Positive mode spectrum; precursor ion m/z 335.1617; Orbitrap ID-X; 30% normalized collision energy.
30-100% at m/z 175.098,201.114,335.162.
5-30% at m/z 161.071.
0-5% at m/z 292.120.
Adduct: [M+H]+
Candidate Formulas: C18H18N6O (+0.6 ppm), C15H27FN2OS2 (-1.4 ppm), C12H25F3N2O3S (+1.9 ppm), C18H26N2S2 (+2.0 ppm), C9H24ClFN6O4 (+3.8 ppm); 25 CHNOPSFCl formulas within 5 ppm
Formula: C18H18N6O
Precursor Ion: C18H19N6O+
Smiles: n1c(C)cc2c(N3CCN(c4nc5ccccc5o4)CC3)nccn12
